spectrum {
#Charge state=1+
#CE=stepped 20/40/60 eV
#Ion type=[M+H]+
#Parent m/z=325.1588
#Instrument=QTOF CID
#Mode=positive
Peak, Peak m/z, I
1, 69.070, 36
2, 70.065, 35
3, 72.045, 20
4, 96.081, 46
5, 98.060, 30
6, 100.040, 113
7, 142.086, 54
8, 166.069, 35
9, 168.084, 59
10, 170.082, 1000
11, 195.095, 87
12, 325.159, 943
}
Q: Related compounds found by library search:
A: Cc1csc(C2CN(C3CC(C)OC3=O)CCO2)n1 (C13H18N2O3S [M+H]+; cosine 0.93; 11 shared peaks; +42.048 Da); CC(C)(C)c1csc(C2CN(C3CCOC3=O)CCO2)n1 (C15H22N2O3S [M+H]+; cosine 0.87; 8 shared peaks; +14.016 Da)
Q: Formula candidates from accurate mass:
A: C16H24N2O3S (+2.3 ppm), C21H21FO2 (-3.2 ppm), C12H23F2N4O2P (-3.5 ppm), C17H25O4P (+7.6 ppm); 39 CHNOPSFCl formulas within 10 ppm
Q: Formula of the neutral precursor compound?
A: C16H24N2O3S
Q: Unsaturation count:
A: 6
Q: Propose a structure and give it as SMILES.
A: C1(c2nc(C(C)(C)C)cs2)CN(C2CC(C)OC2=O)CCO1
